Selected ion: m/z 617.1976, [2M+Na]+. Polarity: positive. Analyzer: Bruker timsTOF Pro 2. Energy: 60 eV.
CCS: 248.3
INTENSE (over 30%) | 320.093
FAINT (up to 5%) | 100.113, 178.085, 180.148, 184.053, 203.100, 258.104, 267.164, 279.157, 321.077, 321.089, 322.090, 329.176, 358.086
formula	C14H19NO4S
groups	alcohol, sulfonamide, benzene ring, furan
smiles	c12ccccc1cc(S(=O)(=O)N(CCO)CCCC)o2
name	N-butyl-N-(2-hydroxyethyl)-1-benzofuran-2-sulfonamide
